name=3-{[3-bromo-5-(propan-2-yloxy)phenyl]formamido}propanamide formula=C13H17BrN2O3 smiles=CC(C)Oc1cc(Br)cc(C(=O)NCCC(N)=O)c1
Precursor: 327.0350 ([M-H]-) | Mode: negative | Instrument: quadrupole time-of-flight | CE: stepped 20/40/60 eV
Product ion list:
327.0351 ... 100%
255.9979 ... 91%
78.9195 ... 59%
113.0352 ... 6%
309.0235 ... 5%
Ion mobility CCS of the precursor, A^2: 174.2
